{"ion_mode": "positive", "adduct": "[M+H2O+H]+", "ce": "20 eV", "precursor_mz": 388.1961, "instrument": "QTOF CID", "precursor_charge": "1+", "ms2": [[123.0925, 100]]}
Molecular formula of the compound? C19H23N5O3. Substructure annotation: lactam, methoxy, benzene ring, pyrazole. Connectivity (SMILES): N(CC1CC(=O)N(CCOC)C1c1cnn(C)c1)c1nc2ccccc2o1.
